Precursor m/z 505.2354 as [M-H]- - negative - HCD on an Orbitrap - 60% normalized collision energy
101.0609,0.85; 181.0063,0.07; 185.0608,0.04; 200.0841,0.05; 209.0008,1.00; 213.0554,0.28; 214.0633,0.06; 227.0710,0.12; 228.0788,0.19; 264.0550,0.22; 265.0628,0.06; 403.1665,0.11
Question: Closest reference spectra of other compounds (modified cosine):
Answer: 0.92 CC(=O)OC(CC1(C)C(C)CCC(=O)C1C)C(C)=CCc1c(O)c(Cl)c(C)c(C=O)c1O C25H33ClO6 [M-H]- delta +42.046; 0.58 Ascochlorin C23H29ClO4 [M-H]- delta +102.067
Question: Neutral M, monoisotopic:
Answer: 506.2435
Question: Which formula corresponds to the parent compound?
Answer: C28H39ClO6
Question: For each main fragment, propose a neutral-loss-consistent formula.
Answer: 264.0550 C14H13ClO3-, 213.0554 C13H9O3-, 101.0609 C5H9O2-
Question: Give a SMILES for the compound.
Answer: CC(=CCc1c(O)c(Cl)c(C)c(C=O)c1O)C(CC1(C)C(C)CCC(=O)C1C)OC(=O)CC(C)C
Question: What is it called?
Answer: Cylindrol A4
Question: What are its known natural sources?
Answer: Thelonectria lucida
